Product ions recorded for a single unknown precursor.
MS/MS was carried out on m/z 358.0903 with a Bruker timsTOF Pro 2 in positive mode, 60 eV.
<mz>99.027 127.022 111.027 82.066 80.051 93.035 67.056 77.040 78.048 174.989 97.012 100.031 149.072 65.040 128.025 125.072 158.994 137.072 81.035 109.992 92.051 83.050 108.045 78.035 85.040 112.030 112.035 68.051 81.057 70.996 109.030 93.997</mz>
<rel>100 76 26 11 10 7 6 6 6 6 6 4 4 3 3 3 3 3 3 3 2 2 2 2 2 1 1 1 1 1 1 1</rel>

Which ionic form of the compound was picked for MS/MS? [M+H]+
What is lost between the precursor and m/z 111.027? C8H13N3O4S
Determine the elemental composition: C14H19N3O4S2
Structure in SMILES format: Cc1noc(C2CCC(CNS(=O)(=O)c3cc(C)c(C)s3)O2)n1
